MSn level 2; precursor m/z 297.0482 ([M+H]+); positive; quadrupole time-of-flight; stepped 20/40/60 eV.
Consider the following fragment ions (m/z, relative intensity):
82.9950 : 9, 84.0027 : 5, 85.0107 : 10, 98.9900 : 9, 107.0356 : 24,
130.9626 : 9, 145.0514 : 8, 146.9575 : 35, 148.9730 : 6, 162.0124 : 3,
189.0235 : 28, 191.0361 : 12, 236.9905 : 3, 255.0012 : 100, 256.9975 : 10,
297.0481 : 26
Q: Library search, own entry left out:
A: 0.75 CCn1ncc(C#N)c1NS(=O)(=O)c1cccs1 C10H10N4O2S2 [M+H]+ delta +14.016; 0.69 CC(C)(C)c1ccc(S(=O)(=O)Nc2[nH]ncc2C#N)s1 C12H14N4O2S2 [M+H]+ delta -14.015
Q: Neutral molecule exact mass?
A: 296.0402
Q: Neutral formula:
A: C11H12N4O2S2
Q: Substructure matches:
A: nitrile; sulfonamide; thiophene; pyrazole
Q: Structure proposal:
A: CC(C)n1cc(C#N)c(NS(=O)(=O)c2cccs2)n1
